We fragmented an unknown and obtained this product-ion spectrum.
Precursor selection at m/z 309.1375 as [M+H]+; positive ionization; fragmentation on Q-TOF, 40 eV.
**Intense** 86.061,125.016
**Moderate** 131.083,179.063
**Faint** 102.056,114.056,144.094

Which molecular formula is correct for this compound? C16H21ClN2O2
Functional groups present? amide; secondary amine; benzene ring; morpholine; aryl chloride
In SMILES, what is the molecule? N1CCOC(C(=O)NC2(c3ccc(Cl)cc3)CCCC2)C1
Compound: N-[1-(4-chlorophenyl)cyclopentyl]morpholine-2-carboxamide
